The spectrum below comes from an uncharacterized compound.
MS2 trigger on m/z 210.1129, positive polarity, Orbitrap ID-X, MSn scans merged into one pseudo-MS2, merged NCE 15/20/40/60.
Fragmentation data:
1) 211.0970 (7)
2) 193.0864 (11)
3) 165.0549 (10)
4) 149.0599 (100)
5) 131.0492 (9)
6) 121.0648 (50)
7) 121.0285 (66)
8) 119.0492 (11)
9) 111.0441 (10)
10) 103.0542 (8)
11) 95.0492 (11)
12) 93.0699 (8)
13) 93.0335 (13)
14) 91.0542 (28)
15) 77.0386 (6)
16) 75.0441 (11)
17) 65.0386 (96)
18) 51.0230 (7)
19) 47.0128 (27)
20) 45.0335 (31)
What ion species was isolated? [M+H]+. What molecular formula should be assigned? C11H15NO3. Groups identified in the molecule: amide; benzene ring. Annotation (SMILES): CCOCCOc1ccccc1C(N)=O. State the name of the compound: Etosalamide.
